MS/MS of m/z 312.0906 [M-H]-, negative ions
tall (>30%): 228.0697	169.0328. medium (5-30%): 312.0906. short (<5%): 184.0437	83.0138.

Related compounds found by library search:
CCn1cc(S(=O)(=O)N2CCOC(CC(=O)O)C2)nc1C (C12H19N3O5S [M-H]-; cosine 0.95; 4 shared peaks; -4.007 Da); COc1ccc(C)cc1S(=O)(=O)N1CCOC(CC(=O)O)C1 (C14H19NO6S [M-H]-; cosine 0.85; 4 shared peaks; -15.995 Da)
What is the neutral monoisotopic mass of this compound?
313.0984
Candidate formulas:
C14H19NO5S (-1.7 ppm), C10H15F4N5S (-1.8 ppm), C15H20FNOS2 (+2.7 ppm), C12H16ClF4N3 (+3.2 ppm), C18H11N5O (+4.8 ppm); 20 CHNOPSFCl formulas within 5 ppm
Molecular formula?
C14H19NO5S
Structure, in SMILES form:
c1(S(=O)(=O)N2CCOC(CC(=O)O)C2)ccc(C)c(C)c1
Instrument:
Orbitrap ID-X
Collision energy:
20% (normalized)
